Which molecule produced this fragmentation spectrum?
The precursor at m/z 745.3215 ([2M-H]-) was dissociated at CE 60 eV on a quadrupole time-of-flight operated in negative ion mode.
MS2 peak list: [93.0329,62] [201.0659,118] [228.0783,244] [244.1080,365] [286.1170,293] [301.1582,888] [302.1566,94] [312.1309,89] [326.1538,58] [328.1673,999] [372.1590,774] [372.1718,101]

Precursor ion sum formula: C38H45N6O10-. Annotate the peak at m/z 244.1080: C13H14N3O2-. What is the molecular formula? C19H23N3O5. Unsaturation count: 10. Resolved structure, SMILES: O=C(Nc1cnn(C(C)(C)C(=O)O)c1)c1ccc(OC2CCOCC2)cc1. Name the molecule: 2-methyl-2-{4-[4-(oxan-4-yloxy)benzamido]-1H-pyrazol-1-yl}propanoic acid.
